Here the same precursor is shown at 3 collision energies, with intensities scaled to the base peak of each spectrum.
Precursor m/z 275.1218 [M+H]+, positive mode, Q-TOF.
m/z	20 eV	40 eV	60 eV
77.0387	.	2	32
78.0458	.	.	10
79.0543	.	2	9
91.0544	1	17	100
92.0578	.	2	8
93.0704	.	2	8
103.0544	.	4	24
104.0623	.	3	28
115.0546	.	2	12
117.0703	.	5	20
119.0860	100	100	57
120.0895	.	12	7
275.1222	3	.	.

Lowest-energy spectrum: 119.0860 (C9H11+) on top. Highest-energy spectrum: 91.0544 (C7H7+) on top.
- Major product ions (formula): 119.0860 C9H11+; 117.0703 C9H9+; 104.0623 C8H8+; 103.0544 C8H7+; 91.0544 C7H7+; 77.0387 C6H5+
- Composition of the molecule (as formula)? C15H18N2OS
- Structure, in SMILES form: Cc1ccc(C)c(CSCc2nnc(C3CC3)o2)c1
- Best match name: 2-cyclopropyl-5-({[(2,5-dimethylphenyl)methyl]sulfanyl}methyl)-1,3,4-oxadiazole
